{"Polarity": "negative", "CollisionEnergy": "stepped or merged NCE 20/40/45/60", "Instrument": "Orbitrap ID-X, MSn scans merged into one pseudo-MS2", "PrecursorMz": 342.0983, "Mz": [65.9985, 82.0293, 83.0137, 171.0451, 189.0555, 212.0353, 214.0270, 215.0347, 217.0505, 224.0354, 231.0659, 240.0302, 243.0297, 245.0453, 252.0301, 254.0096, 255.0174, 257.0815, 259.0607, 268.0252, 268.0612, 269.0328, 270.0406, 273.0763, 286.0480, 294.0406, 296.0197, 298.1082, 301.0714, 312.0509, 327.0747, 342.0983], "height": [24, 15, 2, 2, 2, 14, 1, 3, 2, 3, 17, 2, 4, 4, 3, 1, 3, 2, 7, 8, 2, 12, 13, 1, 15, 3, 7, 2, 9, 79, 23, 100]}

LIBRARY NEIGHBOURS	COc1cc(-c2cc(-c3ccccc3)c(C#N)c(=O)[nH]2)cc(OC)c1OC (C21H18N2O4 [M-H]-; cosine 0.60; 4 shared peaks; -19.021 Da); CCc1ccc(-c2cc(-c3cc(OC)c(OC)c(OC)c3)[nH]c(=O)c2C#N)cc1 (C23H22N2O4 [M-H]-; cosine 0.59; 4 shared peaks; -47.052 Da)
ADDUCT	[M-H]-
CANDIDATE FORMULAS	C18H17NO6 (0.0 ppm), C14H13F4N5O (-0.1 ppm), C13H17F4NO5 (+3.8 ppm); 37 CHNOPSFCl formulas within 5 ppm
FORMULA	C18H17NO6
RDBE	11
SMILES	CC(=O)c1c(O)c(C)c(O)c2c1OC1=CC(=O)C(=C(C)N)C(=O)C12C
NAME	Usenamine A
REPORTED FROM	Dolichousnea longissima
